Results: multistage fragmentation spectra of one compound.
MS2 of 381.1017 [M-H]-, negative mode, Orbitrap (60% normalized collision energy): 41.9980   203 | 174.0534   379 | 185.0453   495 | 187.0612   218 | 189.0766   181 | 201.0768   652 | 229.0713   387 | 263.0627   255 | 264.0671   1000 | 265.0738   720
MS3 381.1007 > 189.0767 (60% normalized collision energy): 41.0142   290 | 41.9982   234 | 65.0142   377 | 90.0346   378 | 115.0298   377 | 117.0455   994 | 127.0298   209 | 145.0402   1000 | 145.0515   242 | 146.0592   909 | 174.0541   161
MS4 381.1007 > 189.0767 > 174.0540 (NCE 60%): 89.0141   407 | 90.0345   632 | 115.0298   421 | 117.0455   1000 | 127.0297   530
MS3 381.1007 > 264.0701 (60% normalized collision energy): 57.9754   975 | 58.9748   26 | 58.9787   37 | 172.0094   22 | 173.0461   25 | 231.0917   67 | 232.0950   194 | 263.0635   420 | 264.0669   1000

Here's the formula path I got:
C19H17N4O3S- -(C10H8O2S)-> C9H9N4O- -(CH3)-> C8H6N4O-
FORMULA	C19H18N4O3S
SMILES	C(=O)(Nc1nn(C)c2c1C(c1ccco1)CC(=O)N2)c1ccccc1SC
